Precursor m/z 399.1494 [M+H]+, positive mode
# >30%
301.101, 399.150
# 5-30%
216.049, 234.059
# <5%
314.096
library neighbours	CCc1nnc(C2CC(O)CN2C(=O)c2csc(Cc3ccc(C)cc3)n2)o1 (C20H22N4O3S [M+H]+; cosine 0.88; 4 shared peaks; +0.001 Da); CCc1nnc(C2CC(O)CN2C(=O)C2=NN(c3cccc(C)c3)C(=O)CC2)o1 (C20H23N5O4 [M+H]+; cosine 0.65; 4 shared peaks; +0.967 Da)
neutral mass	398.1413
formula	C20H22N4O3S
smiles	CCc1nnc(C2CC(O)CN2C(=O)c2csc(CCc3ccccc3)n2)o1
instrument	Bruker timsTOF Pro 2
collision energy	20 eV
ccs	186.1
